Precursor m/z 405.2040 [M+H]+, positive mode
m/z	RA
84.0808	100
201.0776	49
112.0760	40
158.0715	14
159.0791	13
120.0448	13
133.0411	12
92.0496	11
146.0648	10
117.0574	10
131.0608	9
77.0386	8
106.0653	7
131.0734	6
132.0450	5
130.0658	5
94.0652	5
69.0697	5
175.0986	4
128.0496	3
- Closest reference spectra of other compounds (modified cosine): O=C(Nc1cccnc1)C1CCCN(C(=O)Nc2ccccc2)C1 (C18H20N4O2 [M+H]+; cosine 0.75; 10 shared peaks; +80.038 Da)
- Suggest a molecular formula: C22H24N6O2
- SMILES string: O=C(Nc1ccccc1)C1CCCN(C(=O)NCc2ccnc(-n3cccn3)c2)C1
- MS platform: Bruker timsTOF Pro 2
- CE: 60 eV
- Collision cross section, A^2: 183.5
